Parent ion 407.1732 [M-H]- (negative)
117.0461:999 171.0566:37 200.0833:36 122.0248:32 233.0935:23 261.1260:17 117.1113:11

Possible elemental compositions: C22H24N4O4 (+1.8 ppm), C25H23F3N2 (-2.1 ppm), C21H35Cl2FS (-3.9 ppm), C12H30FN4O8P (+4.8 ppm), C22H27ClF2N2O (+6.1 ppm); 127 CHNOPSFCl formulas within 10 ppm. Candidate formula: C22H24N4O4. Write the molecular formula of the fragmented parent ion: C22H23N4O4-. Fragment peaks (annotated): 200.0833 C11H10N3O-; 171.0566 C10H7N2O-; 122.0248 C6H4NO2-; 117.0461 C7H5N2-. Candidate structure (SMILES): CCN(CC(=O)Nc1ccc2c(c1)OCCO2)C(C)C(=O)Nc1ccc(C#N)cc1. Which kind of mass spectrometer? Bruker timsTOF Pro 2. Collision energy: 40 eV. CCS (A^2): 204.8.
